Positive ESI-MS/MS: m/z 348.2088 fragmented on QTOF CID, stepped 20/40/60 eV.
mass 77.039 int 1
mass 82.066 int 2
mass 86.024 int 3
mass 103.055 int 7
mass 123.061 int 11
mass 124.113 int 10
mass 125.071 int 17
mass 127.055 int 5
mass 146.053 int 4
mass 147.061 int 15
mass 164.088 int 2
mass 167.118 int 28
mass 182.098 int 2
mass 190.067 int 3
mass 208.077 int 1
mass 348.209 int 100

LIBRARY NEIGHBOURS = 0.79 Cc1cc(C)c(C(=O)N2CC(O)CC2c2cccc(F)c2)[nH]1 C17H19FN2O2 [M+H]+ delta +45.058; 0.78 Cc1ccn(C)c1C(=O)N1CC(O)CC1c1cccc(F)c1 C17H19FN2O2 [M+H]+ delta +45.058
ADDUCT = [M+H]+
NEUTRAL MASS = 347.2009
FORMULA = C19H26FN3O2
SMILES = CC1CC(NC(=O)N2CC(O)CC2c2cccc(F)c2)CN1C1CC1
